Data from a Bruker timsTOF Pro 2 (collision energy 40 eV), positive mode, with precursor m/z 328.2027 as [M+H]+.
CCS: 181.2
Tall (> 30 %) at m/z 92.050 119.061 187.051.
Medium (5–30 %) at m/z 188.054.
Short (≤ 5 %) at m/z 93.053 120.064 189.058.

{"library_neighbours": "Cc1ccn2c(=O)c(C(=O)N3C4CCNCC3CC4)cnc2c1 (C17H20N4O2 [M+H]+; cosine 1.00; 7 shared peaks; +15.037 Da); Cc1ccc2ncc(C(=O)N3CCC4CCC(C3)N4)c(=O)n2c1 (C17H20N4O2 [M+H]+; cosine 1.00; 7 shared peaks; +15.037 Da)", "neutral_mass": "327.1947", "formula": "C19H25N3O2", "fragments": "187.051 C10H7N2O2+, 119.061 C7H7N2+, 92.050 C6H6N+", "smiles": "Cc1ccn2c(=O)c(C(=O)N3CCCC3CC(C)(C)C)cnc2c1"}
